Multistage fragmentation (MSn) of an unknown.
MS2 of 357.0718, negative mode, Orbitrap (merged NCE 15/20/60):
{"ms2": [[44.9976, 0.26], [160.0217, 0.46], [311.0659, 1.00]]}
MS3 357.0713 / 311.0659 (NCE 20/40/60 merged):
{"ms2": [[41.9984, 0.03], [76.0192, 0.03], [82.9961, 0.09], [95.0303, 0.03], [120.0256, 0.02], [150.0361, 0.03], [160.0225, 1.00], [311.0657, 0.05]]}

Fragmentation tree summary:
C18H14FN2O3S-, minus CH2O2 gives C17H12FN2OS-
{"adduct": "[M+HCOO]-", "formula": "C17H13FN2OS", "smiles": "O=C(NCc1ccc(F)cc1)c1ccc(-c2ccsc2)nc1", "name": "N-[(4-FLUOROPHENYL)METHYL]-6-(THIOPHEN-3-YL)PYRIDINE-3-CARBOXAMIDE"}
